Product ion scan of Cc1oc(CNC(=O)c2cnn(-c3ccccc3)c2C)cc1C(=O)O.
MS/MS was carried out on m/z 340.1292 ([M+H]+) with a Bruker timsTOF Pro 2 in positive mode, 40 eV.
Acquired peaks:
79.019[5]|118.066[28]|121.029[56]|139.040[100]|159.092[18]|185.072[78]|202.099[15]|214.098[5]
CCS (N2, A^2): 191.7
